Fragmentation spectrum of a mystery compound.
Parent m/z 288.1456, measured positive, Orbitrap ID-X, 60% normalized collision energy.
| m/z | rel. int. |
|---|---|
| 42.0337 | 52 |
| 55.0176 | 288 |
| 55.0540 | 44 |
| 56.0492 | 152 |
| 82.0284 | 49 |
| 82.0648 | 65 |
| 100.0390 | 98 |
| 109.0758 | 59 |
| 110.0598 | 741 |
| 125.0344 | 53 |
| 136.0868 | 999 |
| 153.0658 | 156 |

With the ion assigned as [M+H]+, the free molecule has mass 288.1456 - 1.0073 = 287.1383.
With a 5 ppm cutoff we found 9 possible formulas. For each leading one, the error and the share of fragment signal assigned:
C14H17N5O2 +0.3 ppm, 100%
C14H25NOS2 +2.0 ppm, 50%
C9H18ClN9 +3.3 ppm, 55%
C11H18FN5O3 -3.6 ppm, 100%
Result: C14H17N5O2 (+0.3 ppm, RDBE 9). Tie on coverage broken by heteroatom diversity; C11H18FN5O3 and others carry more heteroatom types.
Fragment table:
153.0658 C7H9N2O2+, loss of C7H9N3
136.0868 C7H10N3+, loss of C7H8N2O2
125.0344 C5H5N2O2+, loss of C9H13N3
109.0758 C6H9N2+, loss of C8H9N3O2
Fragment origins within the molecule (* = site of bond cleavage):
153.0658 *Cc1cn(CC)c(=O)[nH]c1=O
136.0868 *Nc1ncnc2c1CCC2
Verdict: CCn1cc(CNc2ncnc3c2CCC3)c(=O)[nH]c1=O (formula C14H17N5O2).
